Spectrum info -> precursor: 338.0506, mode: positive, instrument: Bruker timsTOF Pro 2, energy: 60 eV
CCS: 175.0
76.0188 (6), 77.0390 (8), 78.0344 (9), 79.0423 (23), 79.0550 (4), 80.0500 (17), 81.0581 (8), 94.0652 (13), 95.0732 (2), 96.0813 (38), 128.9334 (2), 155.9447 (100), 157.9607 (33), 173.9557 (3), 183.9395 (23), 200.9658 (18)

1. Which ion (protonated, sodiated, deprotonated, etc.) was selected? [M+H]+
2. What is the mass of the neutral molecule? 337.0426
3. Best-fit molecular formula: C14H16BrN3O2
4. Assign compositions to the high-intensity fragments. 183.9395 C6H3BrNO+; 157.9607 C5H5BrN+; 155.9447 C5H3BrN+; 96.0813 C6H10N+; 79.0423 C5H5N+
5. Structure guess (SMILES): c1c(Br)cncc1C(=O)NC(C)(C)c1c(C)noc1C
